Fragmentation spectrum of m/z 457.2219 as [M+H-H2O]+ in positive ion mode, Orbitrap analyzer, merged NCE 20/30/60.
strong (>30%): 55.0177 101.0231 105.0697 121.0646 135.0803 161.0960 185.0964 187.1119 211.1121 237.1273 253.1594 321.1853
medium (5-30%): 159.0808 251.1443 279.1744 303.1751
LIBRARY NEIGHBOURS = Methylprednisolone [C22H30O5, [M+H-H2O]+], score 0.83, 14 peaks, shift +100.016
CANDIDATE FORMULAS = C26H34O8 (-0.4 ppm), C25H29F3N4O2 (+2.0 ppm), C21H34F4O7 (+2.4 ppm); 96 CHNOPSFCl formulas within 5 ppm
FORMULA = C26H34O8
SMILES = CC1CC2C(C(O)CC3(C)C2CCC3(O)C(=O)COC(=O)CCC(=O)O)C2(C)C=CC(=O)C=C12
NAME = Methylprednisolone hemisuccinate
